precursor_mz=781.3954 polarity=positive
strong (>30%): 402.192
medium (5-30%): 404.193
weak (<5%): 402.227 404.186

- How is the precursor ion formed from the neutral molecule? [2M+Na]+
- Monoisotopic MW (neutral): 379.2027
- Which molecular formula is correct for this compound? C20H30ClN3O2
- What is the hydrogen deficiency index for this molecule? 7
- MS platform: Bruker timsTOF Pro 2
- CE: 20 eV
- Collision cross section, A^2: 287.7
